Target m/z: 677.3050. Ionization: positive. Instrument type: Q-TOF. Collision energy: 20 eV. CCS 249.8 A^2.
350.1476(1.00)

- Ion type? [2M+Na]+
- what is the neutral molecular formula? C18H21N3O3
- What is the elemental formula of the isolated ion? C36H42N6NaO6+
